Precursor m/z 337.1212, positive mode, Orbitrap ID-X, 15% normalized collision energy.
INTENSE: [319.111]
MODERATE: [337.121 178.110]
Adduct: [M+H]+
Candidate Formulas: C16H20N2O4S (-1.4 ppm), C11H20F4N2O3S (+2.5 ppm), C16H23ClF2OS (+3.9 ppm); 42 CHNOPSFCl formulas within 5 ppm
Formula: C16H20N2O4S
Neutral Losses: H2O (water) to 319.111
Rdbe: 8
Smiles: O=S(=O)(c1ccccc1)N1CCN(CC(O)c2ccco2)CC1
